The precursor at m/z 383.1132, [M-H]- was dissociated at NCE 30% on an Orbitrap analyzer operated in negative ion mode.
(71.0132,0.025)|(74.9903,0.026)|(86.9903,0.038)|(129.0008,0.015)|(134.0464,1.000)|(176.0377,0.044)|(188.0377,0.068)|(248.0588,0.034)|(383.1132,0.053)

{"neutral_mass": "384.1216", "candidate_formulas": "C16H21ClN4O5 (+1.1 ppm), C12H22FN4O7P (-1.4 ppm), C14H20N6O5S (-2.9 ppm); 75 CHNOPSFCl formulas within 5 ppm", "formula": "C14H20N6O5S", "np_class": "Carbohydrates; Nucleosides; Purine nucleos(t)ides", "smiles": "Nc1ncnc2c1ncn2C1OC(CSCCC(N)C(=O)O)C(O)C1O", "name": "S-adenosylhomocysteine"}
